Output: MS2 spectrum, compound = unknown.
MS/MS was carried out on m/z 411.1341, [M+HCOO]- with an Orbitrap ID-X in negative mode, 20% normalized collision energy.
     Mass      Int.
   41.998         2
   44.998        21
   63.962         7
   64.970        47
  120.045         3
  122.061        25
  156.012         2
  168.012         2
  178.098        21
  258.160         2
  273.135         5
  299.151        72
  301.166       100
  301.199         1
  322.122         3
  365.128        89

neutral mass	366.1362
precursor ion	C17H23N4O6S-
fragments	365.128 C16H21N4O4S-; 301.166 C16H21N4O2-; 299.151 C16H19N4O2-; 122.061 C7H8NO-; 64.970 HO2S-
neutral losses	CH2O2 (formic acid from the adduct) to 365.128
diagnostic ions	41.998 = cyanate
formula	C16H22N4O4S
rdbe	8
groups	amide, sulfone, pyridine
smiles	C1CS(=O)(=O)C2(CN(C(=O)c3ccc(NC(C)C)nc3)C2)C1C(N)=O
